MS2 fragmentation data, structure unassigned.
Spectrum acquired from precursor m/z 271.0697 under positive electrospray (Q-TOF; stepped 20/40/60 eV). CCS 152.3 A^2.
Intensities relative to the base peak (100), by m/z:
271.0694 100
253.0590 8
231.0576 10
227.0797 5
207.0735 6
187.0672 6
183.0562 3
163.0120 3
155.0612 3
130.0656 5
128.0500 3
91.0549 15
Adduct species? [M+H]+
What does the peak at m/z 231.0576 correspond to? C12H8FN2O2+
Molecular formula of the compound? C12H9F3N2O2
Structural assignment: Cc1ccc(-n2ncc(C(=O)O)c2C(F)(F)F)cc1
